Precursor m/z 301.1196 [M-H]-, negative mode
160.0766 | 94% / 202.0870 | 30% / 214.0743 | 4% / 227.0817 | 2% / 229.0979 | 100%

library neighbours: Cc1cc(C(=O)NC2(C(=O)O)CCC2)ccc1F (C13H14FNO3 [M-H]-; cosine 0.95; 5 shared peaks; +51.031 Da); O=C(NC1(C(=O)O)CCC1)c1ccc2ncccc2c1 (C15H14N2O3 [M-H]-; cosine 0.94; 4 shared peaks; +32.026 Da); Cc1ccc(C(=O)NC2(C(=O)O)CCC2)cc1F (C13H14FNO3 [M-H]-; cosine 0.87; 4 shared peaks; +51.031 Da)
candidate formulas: C16H18N2O4 (+0.7 ppm), C11H19ClN6O2 (+3.6 ppm), C15H21F2O2P (+7.1 ppm); 41 CHNOPSFCl formulas within 10 ppm
formula: C16H18N2O4
groups: carboxylic acid, amide, lactam, benzene ring
name: 1-[4-(2-oxopyrrolidin-1-yl)benzamido]cyclobutane-1-carboxylic acid
smiles: C1CCC1(NC(=O)c1ccc(N2CCCC2=O)cc1)C(=O)O
instrument: Bruker timsTOF Pro 2
collision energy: 40 eV
ccs: 195.7
